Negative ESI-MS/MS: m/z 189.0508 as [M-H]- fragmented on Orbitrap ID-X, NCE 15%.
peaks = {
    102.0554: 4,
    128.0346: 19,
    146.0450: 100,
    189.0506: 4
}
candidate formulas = C9H15ClS (-1.2 ppm), C7H11FN2OS (+2.4 ppm), C6H10N2O5 (-4.7 ppm)
formula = C6H10N2O5
fragments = 146.0450 C5H8NO4-, 128.0346 C5H6NO3-, 102.0554 C4H8NO2-
class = Organic acids and derivatives > Carboxylic acids and derivatives > Amino acids, peptides, and analogues
smiles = NC(=O)NC(CCC(=O)O)C(=O)O
name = Carglumic acid
reported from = Homo sapiens, Caenorhabditis elegans
